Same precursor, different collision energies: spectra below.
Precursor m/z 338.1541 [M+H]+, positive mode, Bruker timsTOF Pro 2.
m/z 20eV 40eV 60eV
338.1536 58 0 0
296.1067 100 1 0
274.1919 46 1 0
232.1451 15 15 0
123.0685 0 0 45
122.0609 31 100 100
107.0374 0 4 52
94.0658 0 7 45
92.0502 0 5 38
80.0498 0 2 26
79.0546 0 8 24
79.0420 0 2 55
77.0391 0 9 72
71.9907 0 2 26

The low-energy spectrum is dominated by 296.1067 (C13H18N3O3S+), the high-energy spectrum by 122.0609 (C7H8NO+).
Assign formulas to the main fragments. 296.1067 C13H18N3O3S+; 123.0685 C7H9NO+; 122.0609 C7H8NO+; 107.0374 C6H5NO+; 94.0658 C6H8N+; 92.0502 C6H6N+; 80.0498 C5H6N+; 79.0420 C5H5N+
Composition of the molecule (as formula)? C16H23N3O3S
Structural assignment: COc1cccc(CS(=O)(=O)c2ncc(C(C)C)n2C(C)C)n1
